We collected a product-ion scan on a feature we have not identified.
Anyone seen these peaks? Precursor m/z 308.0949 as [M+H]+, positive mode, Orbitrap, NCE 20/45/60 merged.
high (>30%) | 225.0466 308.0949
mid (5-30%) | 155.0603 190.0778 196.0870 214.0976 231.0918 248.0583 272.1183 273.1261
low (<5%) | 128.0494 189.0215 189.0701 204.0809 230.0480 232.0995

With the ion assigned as [M+H]+, the free molecule has mass 308.0949 - 1.0073 = 307.0876.
We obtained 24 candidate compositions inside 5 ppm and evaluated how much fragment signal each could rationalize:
C18H14ClN3 0.0 ppm, 84%
C10H15ClF5N3 +0.5 ppm, 70%
C8H12ClF2N9 +1.3 ppm, 82%
C13H11F2N5O2 -1.5 ppm, 82%
C14H15FN3O2P -3.2 ppm, 82%
C18H14ClN3 accounts for the largest share of fragment intensity and is selected (0.0 ppm, RDBE 13).
Annotated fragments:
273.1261 C18H15N3+, loss of a chlorine radical (Cl)
272.1183 C18H14N3+, loss of hydrogen chloride (ClH)
230.0480 C12H9ClN3+, loss of C6H6
225.0466 C15H10Cl+, loss of C3H5N3
196.0870 C12H10N3+, loss of C6H5Cl
190.0778 C15H10+, loss of C3H5ClN3
189.0701 C15H9+, loss of C3H6ClN3
155.0603 C10H7N2+, loss of C8H8ClN
Fragment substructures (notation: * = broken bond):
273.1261 *c1ccc(C2=CCc3nnc(C)n3-c3ccccc32)cc1
272.1183 *c1ccc(C2=CCc3nnc(C)n3-c3ccccc32)cc1
230.0480 *C(=CCc1nnc(C)n1*)c1ccc(Cl)cc1
225.0466 *CC=C(c1ccc(Cl)cc1)c1ccccc1*
This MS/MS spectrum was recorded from Cc1nnc2n1-c1ccccc1C(c1ccc(Cl)cc1)=CC2, which has the formula C18H14ClN3.
